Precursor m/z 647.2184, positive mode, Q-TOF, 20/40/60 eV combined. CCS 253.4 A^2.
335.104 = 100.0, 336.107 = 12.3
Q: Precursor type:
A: [2M+Na]+
Q: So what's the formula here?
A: C14H20N2O4S
Q: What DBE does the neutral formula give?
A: 6
